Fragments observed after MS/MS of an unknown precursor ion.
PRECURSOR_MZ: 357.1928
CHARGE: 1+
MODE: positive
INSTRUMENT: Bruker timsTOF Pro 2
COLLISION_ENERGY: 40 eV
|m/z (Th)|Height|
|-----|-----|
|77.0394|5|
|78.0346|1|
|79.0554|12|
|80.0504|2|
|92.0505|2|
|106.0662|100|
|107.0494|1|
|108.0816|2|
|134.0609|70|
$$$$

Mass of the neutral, [M+H]+ basis: 357.1928 - 1.0073 = 356.1855 Da
50 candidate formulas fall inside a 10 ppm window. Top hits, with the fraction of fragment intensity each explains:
C12H24N10OS 0.0 ppm, 100%
C16H25FN4O4 -1.3 ppm, 100%
C19H24N4O3 +1.9 ppm, 100%
C17H26F2N4S +2.5 ppm, 100%
Tied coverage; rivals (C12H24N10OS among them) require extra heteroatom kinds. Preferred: C19H24N4O3, +1.9 ppm, RDBE 10.
Product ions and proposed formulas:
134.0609 C8H8NO+, loss of C11H17N3O2
106.0662 C7H8N+, loss of C12H17N3O3
79.0554 C6H7+, loss of C13H18N4O3
77.0394 C6H5+, loss of C13H20N4O3
Q: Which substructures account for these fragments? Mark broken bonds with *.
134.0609 *C(=O)c1cccn1C1CC1
106.0662 *c1cccn1C1CC1
Structure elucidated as O=C(NCC1CC(c2nc(C3CC3)no2)CC1O)c1cccn1C1CC1; its formula is C19H24N4O3.
